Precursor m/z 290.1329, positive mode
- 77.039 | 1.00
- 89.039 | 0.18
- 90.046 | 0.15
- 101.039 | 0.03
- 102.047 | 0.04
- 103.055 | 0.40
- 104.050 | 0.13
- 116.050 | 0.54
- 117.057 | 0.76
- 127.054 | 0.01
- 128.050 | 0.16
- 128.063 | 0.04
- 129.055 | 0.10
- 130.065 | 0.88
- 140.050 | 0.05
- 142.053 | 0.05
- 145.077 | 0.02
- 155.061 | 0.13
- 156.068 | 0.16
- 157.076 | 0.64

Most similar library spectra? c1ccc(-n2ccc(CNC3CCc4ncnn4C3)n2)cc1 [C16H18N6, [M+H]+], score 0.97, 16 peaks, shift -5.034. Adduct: [M+H]+. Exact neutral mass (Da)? 289.1249. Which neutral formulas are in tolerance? C15H19N3OS (+2.6 ppm), C14H21ClFNO2 (+3.9 ppm), C13H21FNO3P (+4.5 ppm), C8H16FN9S (+7.9 ppm), C9H19ClF3N5 (-8.6 ppm); 26 CHNOPSFCl formulas within 10 ppm. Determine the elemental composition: C15H19N3OS. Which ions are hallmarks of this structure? 77.039 = phenyl. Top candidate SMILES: CC(SCc1ccn(-c2ccccc2)n1)C(=O)N(C)C. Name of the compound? N,N-dimethyl-2-{[(1-phenyl-1H-pyrazol-3-yl)methyl]sulfanyl}propanamide. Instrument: Bruker timsTOF Pro 2. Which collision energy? 60 eV. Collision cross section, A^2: 164.4.
